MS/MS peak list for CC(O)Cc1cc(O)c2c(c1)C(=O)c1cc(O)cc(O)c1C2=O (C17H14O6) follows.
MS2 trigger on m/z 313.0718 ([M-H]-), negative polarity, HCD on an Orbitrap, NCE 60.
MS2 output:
x=313.070; y=3; annotation=C17H13O6- | x=295.060; y=4; annotation=C17H11O5- | x=269.044; y=8; annotation=C15H9O5- | x=268.037; y=100; annotation=C15H8O5- | x=241.050; y=2; annotation=C14H9O4- | x=240.042; y=29; annotation=C14H8O4- | x=225.055; y=5; annotation=C14H9O3- | x=224.047; y=12; annotation=C14H8O3- | x=195.044; y=4; annotation=C13H7O2-
